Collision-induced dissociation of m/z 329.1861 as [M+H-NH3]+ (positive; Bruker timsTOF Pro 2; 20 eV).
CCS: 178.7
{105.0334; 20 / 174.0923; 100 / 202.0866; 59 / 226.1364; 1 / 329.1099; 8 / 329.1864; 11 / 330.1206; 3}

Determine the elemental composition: C19H27N3O3
What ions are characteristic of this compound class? 105.0334 = benzoyl
Calc. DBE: 8
Annotated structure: C1CC(O)(C(N)=O)CCN1Cc1cccc(C(=O)N2CCCCC2)c1
